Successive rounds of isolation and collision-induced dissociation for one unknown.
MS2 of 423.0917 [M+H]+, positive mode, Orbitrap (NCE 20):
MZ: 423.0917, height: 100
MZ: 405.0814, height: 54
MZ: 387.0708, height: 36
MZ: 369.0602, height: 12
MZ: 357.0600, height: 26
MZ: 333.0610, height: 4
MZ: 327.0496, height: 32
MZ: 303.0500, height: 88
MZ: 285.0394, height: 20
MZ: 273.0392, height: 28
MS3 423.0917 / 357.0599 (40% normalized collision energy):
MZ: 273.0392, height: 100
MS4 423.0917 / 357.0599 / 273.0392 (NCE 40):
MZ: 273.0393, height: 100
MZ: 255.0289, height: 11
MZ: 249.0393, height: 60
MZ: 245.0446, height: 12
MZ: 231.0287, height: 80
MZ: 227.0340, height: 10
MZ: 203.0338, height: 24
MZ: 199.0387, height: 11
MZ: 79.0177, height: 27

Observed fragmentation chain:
C19H19O11+, minus CH6O3 gives C18H13O8+, minus C4H4O2 gives C14H9O6+
Neutral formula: C19H18O11. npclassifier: Shikimates and Phenylpropanoids / Xanthones. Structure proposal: O=c1c2cc(O)c(O)cc2oc2c(C3OC(CO)C(O)C(O)C3O)c(O)cc(O)c12. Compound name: Isomangiferin. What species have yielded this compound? Iris domestica, Mangifera indica, among others.
